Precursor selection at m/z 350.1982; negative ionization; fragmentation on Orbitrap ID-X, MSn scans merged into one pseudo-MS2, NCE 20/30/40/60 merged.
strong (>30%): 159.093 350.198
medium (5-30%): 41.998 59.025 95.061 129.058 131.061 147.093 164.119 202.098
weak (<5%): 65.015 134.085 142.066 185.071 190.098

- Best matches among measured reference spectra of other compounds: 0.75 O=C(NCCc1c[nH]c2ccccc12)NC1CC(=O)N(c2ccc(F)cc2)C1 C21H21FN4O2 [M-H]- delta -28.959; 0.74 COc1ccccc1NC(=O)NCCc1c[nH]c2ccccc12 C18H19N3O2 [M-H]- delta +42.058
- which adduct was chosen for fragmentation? [M-H]-
- Possible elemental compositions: C20H33NS2 (+0.1 ppm), C16H30FNO6 (-0.7 ppm), C12H26F5N5O (-0.8 ppm), C20H25N5O (-1.2 ppm), C17H34FNOS2 (-3.2 ppm); 11 CHNOPSFCl formulas within 5 ppm
- Which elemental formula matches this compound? C20H25N5O
- Formula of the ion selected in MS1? C20H24N5O-
- Write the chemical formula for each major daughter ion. 202.098 C11H12N3O-, 159.093 C10H11N2-, 147.093 C9H11N2-, 131.061 C8H7N2-, 41.998 CNO-
- Anyone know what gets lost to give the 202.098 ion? C9H12N2
- Connectivity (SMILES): c12ccccc1c(CCNC(=O)N1CCCC1c1c(C)n[nH]c1C)c[nH]2
- Known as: 2-(3,5-dimethyl-1H-pyrazol-4-yl)-N-[2-(1H-indol-3-yl)ethyl]pyrrolidine-1-carboxamide
